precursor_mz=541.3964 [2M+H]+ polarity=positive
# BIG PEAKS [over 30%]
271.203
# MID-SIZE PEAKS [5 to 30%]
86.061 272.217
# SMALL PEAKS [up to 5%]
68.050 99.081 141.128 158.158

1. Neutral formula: C14H26N2O3
2. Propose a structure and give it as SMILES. C1C(NC(=O)C2COCCN2)C(CC)(CC)C1OC
3. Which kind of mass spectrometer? Bruker timsTOF Pro 2
4. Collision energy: stepped 20/40/60 eV
5. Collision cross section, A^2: 236.3
